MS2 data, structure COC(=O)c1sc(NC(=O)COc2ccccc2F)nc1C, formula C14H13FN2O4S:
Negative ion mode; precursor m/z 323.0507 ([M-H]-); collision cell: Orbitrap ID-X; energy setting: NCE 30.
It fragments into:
57.9751 2
111.0245 100
138.9965 2
156.0117 3
171.0225 6
172.0065 8
183.0225 2
211.0174 17
247.0537 2
265.0442 24
275.0486 21
323.0497 17
